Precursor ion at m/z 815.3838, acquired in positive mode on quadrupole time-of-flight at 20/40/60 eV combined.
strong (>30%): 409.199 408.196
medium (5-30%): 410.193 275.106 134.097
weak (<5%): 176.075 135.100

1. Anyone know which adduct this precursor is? [2M+H]+
2. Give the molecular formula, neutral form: C20H29N3O4S
3. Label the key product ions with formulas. 275.106 C11H19N2O4S+; 134.097 C9H12N+
4. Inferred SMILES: CCc1ccccc1N1CC(C(=O)NC2CCN(S(=O)(=O)CC)CC2)CC1=O
